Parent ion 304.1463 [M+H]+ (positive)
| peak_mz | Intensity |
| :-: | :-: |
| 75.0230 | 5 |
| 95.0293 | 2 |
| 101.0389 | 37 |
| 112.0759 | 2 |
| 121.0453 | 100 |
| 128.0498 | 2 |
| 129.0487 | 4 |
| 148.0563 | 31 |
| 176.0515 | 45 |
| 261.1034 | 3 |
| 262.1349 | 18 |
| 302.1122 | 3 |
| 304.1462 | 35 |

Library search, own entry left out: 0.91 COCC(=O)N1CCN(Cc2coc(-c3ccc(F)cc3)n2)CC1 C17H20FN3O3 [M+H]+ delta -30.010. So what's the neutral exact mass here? 303.1383. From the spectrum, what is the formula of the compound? C16H18FN3O2. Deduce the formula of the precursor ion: C16H19FN3O2+. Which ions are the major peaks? 262.1349 C14H17FN3O+; 176.0515 C10H7FNO+; 148.0563 C9H7FN+; 75.0230 C6H3+. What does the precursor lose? C2H2O (ketene) to 262.1349. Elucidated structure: CC(=O)N1CCN(Cc2coc(-c3cccc(F)c3)n2)CC1. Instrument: Bruker timsTOF Pro 2. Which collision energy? stepped 20/40/60 eV. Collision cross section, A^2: 174.4.
